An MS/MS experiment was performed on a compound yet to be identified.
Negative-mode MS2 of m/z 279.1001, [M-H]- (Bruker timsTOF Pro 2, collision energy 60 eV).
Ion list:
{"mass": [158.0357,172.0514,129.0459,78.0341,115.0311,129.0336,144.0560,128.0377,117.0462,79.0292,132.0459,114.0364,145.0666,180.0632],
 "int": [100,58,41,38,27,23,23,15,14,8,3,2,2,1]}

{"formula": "C14H12N6O", "smiles": "Cc1ccc(NC(=O)c2ccncc2)cc1-n1cnnn1"}
